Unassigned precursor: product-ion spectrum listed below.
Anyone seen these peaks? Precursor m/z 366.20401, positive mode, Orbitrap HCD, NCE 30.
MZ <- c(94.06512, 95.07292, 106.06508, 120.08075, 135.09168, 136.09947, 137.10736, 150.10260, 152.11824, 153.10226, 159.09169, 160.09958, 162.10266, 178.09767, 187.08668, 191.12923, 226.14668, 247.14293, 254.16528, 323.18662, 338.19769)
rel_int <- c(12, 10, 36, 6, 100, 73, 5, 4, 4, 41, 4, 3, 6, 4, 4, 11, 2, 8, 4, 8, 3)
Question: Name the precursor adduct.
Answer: [M+H]+
Question: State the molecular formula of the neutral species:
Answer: C19H23N7O
Question: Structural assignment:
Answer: Cc1nnnn1C(Cc1ccccc1)C(=O)NCc1cccc(N(C)C)n1
